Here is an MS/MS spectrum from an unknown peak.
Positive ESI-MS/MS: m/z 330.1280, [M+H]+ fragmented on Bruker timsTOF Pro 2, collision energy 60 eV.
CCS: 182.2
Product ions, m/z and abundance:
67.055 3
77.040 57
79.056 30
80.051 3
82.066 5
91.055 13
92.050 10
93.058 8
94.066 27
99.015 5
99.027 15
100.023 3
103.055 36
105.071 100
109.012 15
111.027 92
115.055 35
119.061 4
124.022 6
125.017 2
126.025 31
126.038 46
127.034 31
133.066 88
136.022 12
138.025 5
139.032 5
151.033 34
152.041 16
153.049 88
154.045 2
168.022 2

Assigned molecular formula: C17H19N3O2S. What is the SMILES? c12ccccc1C(C(=O)NC1CCc3nc(N)sc3C1)OCC2.
